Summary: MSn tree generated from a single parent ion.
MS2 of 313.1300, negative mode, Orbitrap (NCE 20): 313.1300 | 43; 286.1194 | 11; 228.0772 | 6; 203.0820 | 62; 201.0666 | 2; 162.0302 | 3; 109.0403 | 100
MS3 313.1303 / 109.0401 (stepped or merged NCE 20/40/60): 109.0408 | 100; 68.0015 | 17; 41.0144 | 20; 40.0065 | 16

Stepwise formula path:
C16H17N4O3-, minus C11H12N2O2 gives C5H5N2O-
Question: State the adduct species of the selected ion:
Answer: [M-H]-
Question: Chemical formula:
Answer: C16H18N4O3
Question: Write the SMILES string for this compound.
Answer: O=C(c1cncc(O)c1)N1CCCCC1c1noc(C2CC2)n1
